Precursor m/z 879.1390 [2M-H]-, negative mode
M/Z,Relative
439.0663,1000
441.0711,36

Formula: C22H21BrN2O3
Instrument: Bruker timsTOF Pro 2
Collision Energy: 20/40 eV combined
Ccs: 280.5
